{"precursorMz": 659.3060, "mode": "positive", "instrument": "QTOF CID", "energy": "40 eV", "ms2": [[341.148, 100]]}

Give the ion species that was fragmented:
[2M+Na]+
Anyone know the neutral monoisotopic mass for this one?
318.1580
Based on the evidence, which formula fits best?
C17H22N2O4
Major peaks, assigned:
341.148 C17H22N2NaO4+
